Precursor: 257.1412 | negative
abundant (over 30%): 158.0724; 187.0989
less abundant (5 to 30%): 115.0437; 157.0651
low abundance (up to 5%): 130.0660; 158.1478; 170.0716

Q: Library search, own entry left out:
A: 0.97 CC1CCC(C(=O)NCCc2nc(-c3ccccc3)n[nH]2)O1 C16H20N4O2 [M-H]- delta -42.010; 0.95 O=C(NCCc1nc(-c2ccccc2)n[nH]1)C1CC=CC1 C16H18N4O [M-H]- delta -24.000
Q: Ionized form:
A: [M-H]-
Q: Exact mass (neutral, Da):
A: 258.1481
Q: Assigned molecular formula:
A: C14H18N4O
Q: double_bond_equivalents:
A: 8
Q: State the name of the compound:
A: N-[2-(3-phenyl-1H-1,2,4-triazol-5-yl)ethyl]butanamide
Q: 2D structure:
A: CCCC(=O)NCCc1nc(-c2ccccc2)n[nH]1
Q: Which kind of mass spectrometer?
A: Bruker timsTOF Pro 2
Q: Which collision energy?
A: 40 eV
Q: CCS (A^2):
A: 167.0
